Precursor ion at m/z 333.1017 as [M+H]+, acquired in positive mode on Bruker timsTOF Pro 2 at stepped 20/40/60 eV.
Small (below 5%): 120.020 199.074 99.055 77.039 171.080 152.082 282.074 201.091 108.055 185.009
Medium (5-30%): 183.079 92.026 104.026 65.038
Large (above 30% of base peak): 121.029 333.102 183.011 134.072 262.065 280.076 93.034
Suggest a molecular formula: C15H16N4O3S. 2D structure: Cc1cc(NC(=O)c2ccc(S(C)(=O)=O)cc2)n(CCC#N)n1.
